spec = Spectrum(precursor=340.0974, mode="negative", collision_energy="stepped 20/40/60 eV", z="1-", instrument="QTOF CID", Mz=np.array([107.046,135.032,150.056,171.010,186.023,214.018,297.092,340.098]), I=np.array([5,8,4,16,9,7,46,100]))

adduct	[M-H]-
formula	C14H19N3O5S
fragments	297.092 C13H17N2O4S-; 214.018 C8H8NO4S-; 186.023 C7H8NO3S-; 150.056 C8H8NO2-; 135.032 C7H5NO2-
name	2-methoxy-5-[(2-oxoazepan-3-yl)sulfamoyl]benzamide
smiles	COc1ccc(S(=O)(=O)NC2CCCCNC2=O)cc1C(N)=O
